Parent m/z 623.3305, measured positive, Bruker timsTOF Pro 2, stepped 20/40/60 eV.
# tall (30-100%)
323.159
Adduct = [2M+Na]+
Neutral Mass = 300.1699
Formula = C15H20N6O
Fragments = 323.159 C15H20N6NaO+
